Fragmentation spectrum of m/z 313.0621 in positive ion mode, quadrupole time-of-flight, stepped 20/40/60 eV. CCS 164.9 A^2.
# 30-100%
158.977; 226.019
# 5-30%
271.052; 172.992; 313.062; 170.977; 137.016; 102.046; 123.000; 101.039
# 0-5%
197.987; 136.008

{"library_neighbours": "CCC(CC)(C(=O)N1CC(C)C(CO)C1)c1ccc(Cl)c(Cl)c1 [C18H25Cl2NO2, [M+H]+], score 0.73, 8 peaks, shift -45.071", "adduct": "[M+H]+", "candidate_formulas": "C13H14Cl2N4O (+1.1 ppm), C9H15ClFN4O3P (-2.0 ppm), C11H10ClFN6O2 (+3.3 ppm); 81 CHNOPSFCl formulas within 10 ppm", "formula": "C13H14Cl2N4O", "fragments": "271.052 C11H13Cl2N4+, 172.992 C8H7Cl2+, 170.977 C8H5Cl2+, 158.977 C7H5Cl2+, 137.016 C8H6Cl+", "neutral_losses": "C2H2O (ketene) to 271.052", "groups": "amide, benzene ring, aryl chloride", "smiles": "CC(=O)NCc1cn(CCc2cc(Cl)ccc2Cl)nn1", "name": "N-({1-[2-(2,5-dichlorophenyl)ethyl]-1H-1,2,3-triazol-4-yl}methyl)acetamide"}
